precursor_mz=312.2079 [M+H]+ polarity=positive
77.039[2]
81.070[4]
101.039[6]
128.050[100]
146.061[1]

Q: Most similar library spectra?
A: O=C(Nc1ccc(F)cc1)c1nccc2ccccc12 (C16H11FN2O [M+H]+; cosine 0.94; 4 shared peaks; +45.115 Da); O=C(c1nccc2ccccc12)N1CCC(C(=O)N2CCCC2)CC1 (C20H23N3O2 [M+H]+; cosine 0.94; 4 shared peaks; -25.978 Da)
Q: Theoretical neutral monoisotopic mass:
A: 311.1998
Q: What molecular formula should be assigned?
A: C19H25N3O
Q: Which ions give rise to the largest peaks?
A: 128.050 C9H6N+; 81.070 C6H9+
Q: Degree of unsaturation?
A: 9
Q: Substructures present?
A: amide, secondary amine, benzene ring, pyridine, piperidine
Q: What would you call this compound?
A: N-(2,2,6,6-tetramethylpiperidin-4-yl)isoquinoline-1-carboxamide
Q: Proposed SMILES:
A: CC1(C)CC(NC(=O)c2nccc3ccccc23)CC(C)(C)N1
Q: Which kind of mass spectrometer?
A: Bruker timsTOF Pro 2
Q: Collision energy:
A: 60 eV
Q: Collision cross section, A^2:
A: 177.4
